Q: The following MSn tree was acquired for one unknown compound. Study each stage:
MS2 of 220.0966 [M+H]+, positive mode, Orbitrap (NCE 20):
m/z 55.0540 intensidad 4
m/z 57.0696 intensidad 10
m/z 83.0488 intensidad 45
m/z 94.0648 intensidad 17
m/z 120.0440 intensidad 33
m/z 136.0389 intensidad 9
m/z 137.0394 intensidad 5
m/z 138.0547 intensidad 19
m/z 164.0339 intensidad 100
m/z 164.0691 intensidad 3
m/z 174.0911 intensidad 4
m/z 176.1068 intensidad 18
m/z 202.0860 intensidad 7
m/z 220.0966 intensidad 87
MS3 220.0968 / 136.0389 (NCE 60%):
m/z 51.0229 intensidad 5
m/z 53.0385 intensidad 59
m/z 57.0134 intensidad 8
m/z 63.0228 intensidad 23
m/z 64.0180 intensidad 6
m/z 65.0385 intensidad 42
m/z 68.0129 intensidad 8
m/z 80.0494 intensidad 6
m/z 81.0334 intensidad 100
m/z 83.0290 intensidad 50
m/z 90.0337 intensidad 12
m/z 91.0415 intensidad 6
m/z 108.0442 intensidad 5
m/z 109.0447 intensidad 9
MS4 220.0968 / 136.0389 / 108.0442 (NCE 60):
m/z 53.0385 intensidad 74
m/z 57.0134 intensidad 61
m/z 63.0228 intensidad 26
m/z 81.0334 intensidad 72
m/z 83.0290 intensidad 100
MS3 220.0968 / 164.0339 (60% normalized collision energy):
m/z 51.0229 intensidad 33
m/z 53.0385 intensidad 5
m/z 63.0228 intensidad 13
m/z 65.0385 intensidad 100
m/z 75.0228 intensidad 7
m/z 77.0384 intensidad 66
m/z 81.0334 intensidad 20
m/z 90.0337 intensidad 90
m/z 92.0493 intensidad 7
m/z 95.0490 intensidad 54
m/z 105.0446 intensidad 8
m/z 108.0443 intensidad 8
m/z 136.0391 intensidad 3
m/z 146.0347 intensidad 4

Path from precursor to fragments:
C12H14NO3+, minus C5H8O gives C7H6NO2+, minus CO gives C6H6NO+
C12H14NO3+, minus C4H8 gives C8H6NO3+
From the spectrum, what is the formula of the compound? C12H13NO3. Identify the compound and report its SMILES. c1cc(C(=O)O)ccc1NC(=O)C1CC1C.
